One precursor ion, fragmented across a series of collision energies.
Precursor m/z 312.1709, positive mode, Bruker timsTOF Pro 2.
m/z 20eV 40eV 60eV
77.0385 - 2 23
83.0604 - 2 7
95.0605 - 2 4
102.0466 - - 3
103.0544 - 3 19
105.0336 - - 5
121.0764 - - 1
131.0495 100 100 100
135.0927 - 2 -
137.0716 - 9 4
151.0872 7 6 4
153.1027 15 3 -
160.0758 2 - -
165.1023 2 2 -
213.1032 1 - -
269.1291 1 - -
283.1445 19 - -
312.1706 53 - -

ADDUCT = [M+H]+
FRAGMENTS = 283.1445 C17H19N2O2+, 153.1027 C8H13N2O+, 131.0495 C9H7O+, 103.0544 C8H7+, 77.0385 C6H5+
FORMULA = C18H21N3O2
SMILES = Cn1nccc1C1OCCC1CNCc1cc2ccccc2o1
